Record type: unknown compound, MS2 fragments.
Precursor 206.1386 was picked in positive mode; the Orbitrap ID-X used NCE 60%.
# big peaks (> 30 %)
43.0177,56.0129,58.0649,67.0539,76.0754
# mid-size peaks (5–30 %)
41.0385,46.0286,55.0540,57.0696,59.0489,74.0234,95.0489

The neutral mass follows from [M+H]+ as 206.1386 - 1.0073 = 205.1313 Da.
Formula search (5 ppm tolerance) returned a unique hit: C9H19NO4 [-0.4 ppm; RDBE 1].
Formulas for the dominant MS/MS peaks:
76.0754 C3H10NO+, loss of C6H10O3
74.0234 C2H4NO2+, loss of C7H16O2
67.0539 C5H7+, loss of C4H13NO4
59.0489 C3H7O+, loss of C6H13NO3
58.0649 C3H8N+, loss of C6H12O4
57.0696 C4H9+, loss of C5H11NO4; butyl cation
56.0129 C2H2NO+, loss of C7H18O3
43.0177 C2H3O+, loss of C7H17NO3
41.0385 C3H5+, loss of C6H15NO4
Substructures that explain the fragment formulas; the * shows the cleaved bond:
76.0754 *NCCCO
74.0234 *NC(=O)C(*)O
59.0489 *CCCO
58.0649 *CCCN*
So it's C(CCO)NC(=O)C(O)C(C)(C)CO, which fits C9H19NO4.
